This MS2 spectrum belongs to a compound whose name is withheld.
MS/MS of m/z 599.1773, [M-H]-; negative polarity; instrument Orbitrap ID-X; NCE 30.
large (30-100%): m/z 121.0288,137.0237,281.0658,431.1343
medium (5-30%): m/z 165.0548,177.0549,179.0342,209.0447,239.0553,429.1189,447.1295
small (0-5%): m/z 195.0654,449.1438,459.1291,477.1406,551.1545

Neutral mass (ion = [M-H]-): 599.1773 + 1.0073 = 600.1846 Da.
Candidates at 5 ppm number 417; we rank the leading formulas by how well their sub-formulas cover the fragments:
C25H29N8O8P 0.0 ppm, 100%
C23H31F2N8O5PS +0.3 ppm, 100%
C26H29ClN8O7 -0.3 ppm, 100%
C30H32O13 +0.5 ppm, 100%
C21H34FN4O13P +0.3 ppm, 99%
Parsimony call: C30H32O13 (+0.5 ppm, RDBE 15) beats C25H29N8O8P, which covers the fragments equally but needs more heteroatom kinds.
Breaking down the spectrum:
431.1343 C22H23O9-, loss of C8H8O4
429.1189 C22H21O9-, loss of C8H10O4
281.0658 C13H13O7-, loss of C17H18O6
137.0237 C7H5O3-, loss of C23H26O10
121.0288 C7H5O2-, loss of C23H26O11
Give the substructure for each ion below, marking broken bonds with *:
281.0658 *C1OC(COC(=O)c2ccc(O)cc2)C(O)C(O)C1O
137.0237 *OC(=O)c1ccc(O)cc1
Which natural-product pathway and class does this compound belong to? Terpenoids; Monoterpenoids; Pinane monoterpenoids
Where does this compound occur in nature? Paeonia suffruticosa, Paeonia lactiflora
Confirmed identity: mudanpioside C, C30H32O13, CC12CC3(O)OC(O1)C1(COC(=O)c4ccccc4)C3CC21OC1OC(COC(=O)c2ccc(O)cc2)C(O)C(O)C1O
